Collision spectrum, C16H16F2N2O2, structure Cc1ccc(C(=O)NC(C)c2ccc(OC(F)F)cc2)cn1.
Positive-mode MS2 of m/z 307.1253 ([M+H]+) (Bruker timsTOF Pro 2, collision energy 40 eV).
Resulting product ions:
M/Z | 77.0385 | 78.0334 | 92.0494 | 94.0652 | 103.0544 | 110.0605 | 119.0611 | 120.0445 | 121.0648 | 122.0600 | 137.0712 | 171.0622
Relative | 4 | 2 | 22 | 27 | 9 | 4 | 2 | 8 | 4 | 4 | 100 | 4
Ion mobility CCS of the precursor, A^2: 173.4
